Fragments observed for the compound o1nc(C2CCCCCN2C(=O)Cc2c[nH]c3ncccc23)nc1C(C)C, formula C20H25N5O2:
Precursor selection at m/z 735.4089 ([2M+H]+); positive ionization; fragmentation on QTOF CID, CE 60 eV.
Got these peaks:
{"data": [[98.097, 100, "C6H12N+"], [131.060, 35, "C8H7N2+"], [159.057, 6, "C9H7N2O+"], [168.113, 6, "C8H14N3O+"], [210.161, 61, "C11H20N3O+"], [256.145, 17, "C15H18N3O+"], [368.208, 61, "C20H26N5O2+"]]}
Collision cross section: 276.0
